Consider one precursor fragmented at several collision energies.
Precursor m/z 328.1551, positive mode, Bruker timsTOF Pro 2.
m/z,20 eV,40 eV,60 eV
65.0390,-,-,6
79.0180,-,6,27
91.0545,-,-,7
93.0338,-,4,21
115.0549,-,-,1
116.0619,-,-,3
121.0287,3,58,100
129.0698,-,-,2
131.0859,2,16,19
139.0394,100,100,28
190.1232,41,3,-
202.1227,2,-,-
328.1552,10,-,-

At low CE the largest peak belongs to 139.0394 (C7H7O3+); by high CE, 121.0287 (C7H5O2+) is largest.
adduct: [M+H]+
fragments: 190.1232 C12H16NO+; 139.0394 C7H7O3+; 131.0859 C10H11+; 121.0287 C7H5O2+; 93.0338 C6H5O+; 79.0180 C5H3O+
formula: C19H21NO4
smiles: C1CCc2ccc(CC(=O)N(C)Cc3cc(C(=O)O)c(C)o3)cc21
name: 5-{[2-(2,3-dihydro-1H-inden-5-yl)-N-methylacetamido]methyl}-2-methylfuran-3-carboxylic acid
